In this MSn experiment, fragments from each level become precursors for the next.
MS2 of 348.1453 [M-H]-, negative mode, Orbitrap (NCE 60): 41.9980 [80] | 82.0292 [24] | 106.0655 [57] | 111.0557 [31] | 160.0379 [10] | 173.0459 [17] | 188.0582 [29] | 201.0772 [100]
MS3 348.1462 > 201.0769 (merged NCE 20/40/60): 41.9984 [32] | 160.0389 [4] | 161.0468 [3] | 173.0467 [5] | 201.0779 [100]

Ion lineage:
C19H18N5O2- -(C9H9NO)-> C10H9N4O-
1. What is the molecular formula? C19H19N5O2
2. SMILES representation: Cc1ccccc1NC(=O)Cn1nc(-c2cccnc2)n(C2CC2)c1=O
